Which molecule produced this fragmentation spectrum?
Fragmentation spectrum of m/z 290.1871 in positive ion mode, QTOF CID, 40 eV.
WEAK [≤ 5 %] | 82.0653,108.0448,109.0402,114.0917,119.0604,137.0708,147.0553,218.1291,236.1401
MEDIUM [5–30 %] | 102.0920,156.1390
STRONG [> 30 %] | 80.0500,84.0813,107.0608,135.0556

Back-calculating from [M+H]+, 290.1871 - 1.0073 yields a neutral mass of 289.1798 Da.
Considering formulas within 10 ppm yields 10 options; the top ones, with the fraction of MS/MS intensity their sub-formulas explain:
C9H23N9S +0.4 ppm, 56%
C16H23N3O2 +2.8 ppm, 99%
C9H20FN9O +8.1 ppm, 66%
C11H21F2N7 -9.8 ppm, 56%
Fragment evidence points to C16H23N3O2; deviation +2.8 ppm, 7 rings plus double bonds.
Can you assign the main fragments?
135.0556 C7H7N2O+, loss of C9H17NO
107.0608 C6H7N2+, loss of C10H17NO2
102.0920 C5H12NO+, loss of C11H12N2O
84.0813 C5H10N+, loss of C11H14N2O2; tetrahydropyridinium (piperidine type)
80.0500 C5H6N+, loss of C11H18N2O2
Fragment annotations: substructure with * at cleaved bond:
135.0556 *C(=O)c1c[nH]nc1C1CC1
107.0608 *c1c[nH]nc1C1CC1
102.0920 *OC1CCCN(*)C1
84.0813 *C1CCCN(*)C1
Output: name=1-(3-cyclopropyl-1H-pyrazole-4-carbonyl)-3-(cyclopropylmethoxy)piperidine; formula=C16H23N3O2; smiles=C1CCN(C(=O)c2c[nH]nc2C2CC2)CC1OCC1CC1
